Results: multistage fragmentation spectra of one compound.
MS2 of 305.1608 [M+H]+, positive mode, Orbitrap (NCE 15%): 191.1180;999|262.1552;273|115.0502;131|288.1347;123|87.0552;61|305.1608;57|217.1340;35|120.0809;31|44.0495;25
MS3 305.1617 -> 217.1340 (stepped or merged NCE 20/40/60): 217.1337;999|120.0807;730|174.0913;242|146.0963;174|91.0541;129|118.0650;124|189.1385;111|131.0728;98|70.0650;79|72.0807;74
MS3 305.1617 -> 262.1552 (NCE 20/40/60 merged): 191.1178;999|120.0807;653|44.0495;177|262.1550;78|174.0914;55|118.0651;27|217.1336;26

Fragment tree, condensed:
C15H21N4O3+ -(C2H4N2O2)-> C13H17N2O+
C15H21N4O3+ -(CHNO)-> C14H20N3O2+
formula	C15H20N4O3
smiles	Cc1ccc(N2CCC(NC(=O)C(C)NC(N)=O)C2=O)cc1
